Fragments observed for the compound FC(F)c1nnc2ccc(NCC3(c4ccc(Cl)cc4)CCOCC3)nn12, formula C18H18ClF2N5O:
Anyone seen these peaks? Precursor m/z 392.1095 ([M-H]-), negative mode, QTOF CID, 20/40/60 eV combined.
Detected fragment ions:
> 392.1084/100
> 169.0329/56
> 149.0269/31
> 159.0810/7
> 195.0583/6
> 356.1299/5
> 324.0912/4
> 198.0598/3
